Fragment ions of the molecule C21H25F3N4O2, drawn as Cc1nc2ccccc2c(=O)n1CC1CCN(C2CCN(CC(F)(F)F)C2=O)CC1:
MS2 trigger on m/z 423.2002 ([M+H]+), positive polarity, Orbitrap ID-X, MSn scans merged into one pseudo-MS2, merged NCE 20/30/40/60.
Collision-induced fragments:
s (over 30%):
263.1364 [C12H18F3N2O+]
m (5 to 30%):
82.0650 [C5H8N+]; 69.0697 [C5H9+]; 195.0738 [C7H10F3N2O+]; 423.2000 [C21H26F3N4O2+]; 56.0494 [C3H6N+]
w (up to 5%):
97.0884 [C6H11N+]; 167.0790 [C6H10F3N2+]
